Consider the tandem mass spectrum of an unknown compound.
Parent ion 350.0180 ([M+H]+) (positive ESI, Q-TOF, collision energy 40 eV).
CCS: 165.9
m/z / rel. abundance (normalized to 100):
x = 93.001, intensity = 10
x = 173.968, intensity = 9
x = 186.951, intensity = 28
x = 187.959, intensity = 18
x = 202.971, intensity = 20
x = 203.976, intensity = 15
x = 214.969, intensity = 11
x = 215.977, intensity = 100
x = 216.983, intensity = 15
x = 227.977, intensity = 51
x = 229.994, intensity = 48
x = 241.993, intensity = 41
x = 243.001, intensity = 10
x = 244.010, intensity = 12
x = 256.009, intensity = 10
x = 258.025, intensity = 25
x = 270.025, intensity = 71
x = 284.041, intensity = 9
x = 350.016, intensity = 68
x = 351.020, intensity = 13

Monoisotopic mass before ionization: 349.0096
What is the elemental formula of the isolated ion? C11H17BrN3O3S+
Which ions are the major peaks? 270.025 C10H13BrN3O+; 258.025 C9H13BrN3O+; 229.994 C7H9BrN3O+; 215.977 C6H7BrN3O+; 186.951 C5H4BrN2O+
What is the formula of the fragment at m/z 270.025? C10H13BrN3O+
Interpret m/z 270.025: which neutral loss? CH4O2S
Suggest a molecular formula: C11H16BrN3O3S
Ring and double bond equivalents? 5
Contained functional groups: methoxy, aniline nitrogen, pyrimidine, aryl bromide
Structure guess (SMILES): O(C)c1nc(N2CCS(=O)(=O)CC(C)C2)ncc1Br
